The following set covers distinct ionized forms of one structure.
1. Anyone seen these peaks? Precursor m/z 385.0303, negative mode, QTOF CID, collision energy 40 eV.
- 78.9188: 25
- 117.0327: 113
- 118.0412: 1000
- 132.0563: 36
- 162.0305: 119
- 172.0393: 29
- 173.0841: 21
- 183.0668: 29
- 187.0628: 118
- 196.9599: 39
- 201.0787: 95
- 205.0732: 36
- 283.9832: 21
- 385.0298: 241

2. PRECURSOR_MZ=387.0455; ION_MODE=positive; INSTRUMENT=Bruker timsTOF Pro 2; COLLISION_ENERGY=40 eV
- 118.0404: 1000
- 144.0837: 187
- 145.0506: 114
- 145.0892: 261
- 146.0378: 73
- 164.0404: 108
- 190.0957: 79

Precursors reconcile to 386.0376 from 385.0303 as [M-H]-, 386.0382 from 387.0455 as [M+H]+.
formula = C17H15BrN4O2
fragments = from the [M-H]- precursor, 201.0787 C10H9N4O-; 196.9599 C8H6BrO-; 187.0628 C9H7N4O-; 118.0412 C6H4N3-; 117.0327 C8H5O-
smiles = O=C(c1ccc2[nH]cnc2n1)N1CCOC(c2ccc(Br)cc2)C1
